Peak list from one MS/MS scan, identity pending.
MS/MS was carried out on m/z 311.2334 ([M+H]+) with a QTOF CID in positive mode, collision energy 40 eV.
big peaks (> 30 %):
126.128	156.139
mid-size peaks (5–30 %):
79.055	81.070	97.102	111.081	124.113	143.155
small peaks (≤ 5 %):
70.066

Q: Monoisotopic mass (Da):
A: 310.2256
Q: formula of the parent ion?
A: C17H31N2O3+
Q: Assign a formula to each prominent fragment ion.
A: 156.139 C9H18NO+; 143.155 C8H19N2+; 126.128 C8H16N+; 124.113 C8H14N+; 111.081 C7H11O+; 97.102 C7H13+; 81.070 C6H9+; 79.055 C6H7+
Q: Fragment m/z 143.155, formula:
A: C8H19N2+
Q: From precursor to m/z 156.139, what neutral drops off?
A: C8H13NO2
Q: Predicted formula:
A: C17H30N2O3
Q: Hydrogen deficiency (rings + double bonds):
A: 4
Q: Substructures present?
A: carboxylic acid; amide; tertiary amine; piperidine
Q: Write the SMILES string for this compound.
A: CN1CCC(C(C)NC(=O)C2(C(=O)O)CCCCCC2)CC1
